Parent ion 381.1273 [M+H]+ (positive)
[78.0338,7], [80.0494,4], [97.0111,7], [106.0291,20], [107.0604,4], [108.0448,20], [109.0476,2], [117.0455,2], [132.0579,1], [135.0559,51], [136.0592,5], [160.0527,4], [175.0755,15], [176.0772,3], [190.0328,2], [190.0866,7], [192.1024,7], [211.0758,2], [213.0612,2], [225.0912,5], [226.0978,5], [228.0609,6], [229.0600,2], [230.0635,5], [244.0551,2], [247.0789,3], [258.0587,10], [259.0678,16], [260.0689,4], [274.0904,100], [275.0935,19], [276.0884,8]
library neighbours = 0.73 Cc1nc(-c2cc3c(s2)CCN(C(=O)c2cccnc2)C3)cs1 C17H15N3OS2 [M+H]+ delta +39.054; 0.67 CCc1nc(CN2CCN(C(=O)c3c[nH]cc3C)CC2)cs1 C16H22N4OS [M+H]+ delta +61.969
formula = C21H20N2O3S
fragments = 274.0904 C15H16NO2S+, 259.0678 C14H13NO2S+, 258.0587 C14H12NO2S+, 192.1024 C11H14NO2+, 175.0755 C11H11O2+, 135.0559 C7H7N2O+, 108.0448 C6H6NO+, 106.0291 C6H4NO+
groups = amide, methoxy, benzene ring, pyridine, thiophene
smiles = COc1cc2c(cc1OC)C(c1cccs1)N(C(=O)c1cccnc1)CC2
name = 6,7-dimethoxy-2-(pyridine-3-carbonyl)-1-(thiophen-2-yl)-1,2,3,4-tetrahydroisoquinoline
instrument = Bruker timsTOF Pro 2
collision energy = 40 eV
ccs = 197.3
